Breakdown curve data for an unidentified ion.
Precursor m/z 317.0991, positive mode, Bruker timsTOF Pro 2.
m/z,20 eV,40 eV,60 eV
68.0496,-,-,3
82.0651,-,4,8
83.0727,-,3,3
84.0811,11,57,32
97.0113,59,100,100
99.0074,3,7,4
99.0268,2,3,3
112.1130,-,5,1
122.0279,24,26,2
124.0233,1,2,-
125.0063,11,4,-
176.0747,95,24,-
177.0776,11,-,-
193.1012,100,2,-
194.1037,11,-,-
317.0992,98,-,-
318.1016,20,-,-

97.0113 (C5H5S+) becomes the base peak at high energy, while 193.1012 (C7H17N2O2S+) holds that role at low energy.
Which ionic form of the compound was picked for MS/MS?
[M+H]+
Major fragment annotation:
193.1012 C7H17N2O2S+; 176.0747 C7H14NO2S+; 125.0063 C6H5OS+; 122.0279 C3H8NO2S+; 97.0113 C5H5S+; 84.0811 C5H10N+
Molecular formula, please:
C13H20N2O3S2
Deduced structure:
CCS(=O)(=O)N1CCC(NC(=O)Cc2cccs2)CC1
